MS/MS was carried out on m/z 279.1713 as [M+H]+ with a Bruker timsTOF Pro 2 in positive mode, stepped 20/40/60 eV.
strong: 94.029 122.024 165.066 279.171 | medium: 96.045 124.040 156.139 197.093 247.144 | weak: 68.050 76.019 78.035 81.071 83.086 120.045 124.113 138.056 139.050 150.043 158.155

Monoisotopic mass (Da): 278.1630. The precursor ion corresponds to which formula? C15H23N2O3+. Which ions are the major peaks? 165.066 C8H9N2O2+; 122.024 C6H4NO2+; 94.029 C5H4NO+. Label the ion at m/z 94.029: C5H4NO+. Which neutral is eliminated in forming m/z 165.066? C7H14O. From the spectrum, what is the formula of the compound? C15H22N2O3. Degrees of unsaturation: 6. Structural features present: amide, phenol, methoxy, pyridine. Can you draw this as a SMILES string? COCCN(C(=O)c1cncc(O)c1)C1CCC(C)C1.
